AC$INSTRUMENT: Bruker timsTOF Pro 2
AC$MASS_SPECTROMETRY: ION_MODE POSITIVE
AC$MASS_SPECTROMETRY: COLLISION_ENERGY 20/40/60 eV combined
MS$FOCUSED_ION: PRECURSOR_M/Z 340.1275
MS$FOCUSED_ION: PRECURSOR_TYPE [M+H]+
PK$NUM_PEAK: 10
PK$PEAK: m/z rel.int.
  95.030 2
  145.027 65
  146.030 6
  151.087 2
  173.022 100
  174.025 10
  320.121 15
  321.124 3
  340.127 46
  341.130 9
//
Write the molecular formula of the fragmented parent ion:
C16H17F3N3O2+
State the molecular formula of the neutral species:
C16H16F3N3O2
Determine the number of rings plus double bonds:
9
Best-matching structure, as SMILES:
Cc1noc(C2CCCN(C(=O)c3ccccc3C(F)(F)F)C2)n1
Identify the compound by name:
3-(3-methyl-1,2,4-oxadiazol-5-yl)-1-[2-(trifluoromethyl)benzoyl]piperidine
